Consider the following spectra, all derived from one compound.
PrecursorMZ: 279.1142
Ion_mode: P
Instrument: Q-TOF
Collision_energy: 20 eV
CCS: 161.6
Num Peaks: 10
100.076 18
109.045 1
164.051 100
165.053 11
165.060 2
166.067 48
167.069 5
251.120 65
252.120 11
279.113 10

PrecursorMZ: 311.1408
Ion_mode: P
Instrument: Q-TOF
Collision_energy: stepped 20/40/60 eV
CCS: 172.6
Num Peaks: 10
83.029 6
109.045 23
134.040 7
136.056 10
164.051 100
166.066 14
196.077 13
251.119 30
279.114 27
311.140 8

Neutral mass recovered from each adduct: 310.1331 from 279.1142 as [M+H-CH3OH]+, 310.1335 from 311.1408 as [M+H]+.
formula	C15H19FN2O4
fragments	from the [M+H]+ precursor, 279.114 C14H16FN2O3+; 251.119 C13H16FN2O2+; 166.066 C9H9FNO+; 164.051 C9H7FNO+; 109.045 C7H6F+
smiles	COC(=O)c1cc(F)c(C)c(NCC(=O)N2CCOCC2)c1
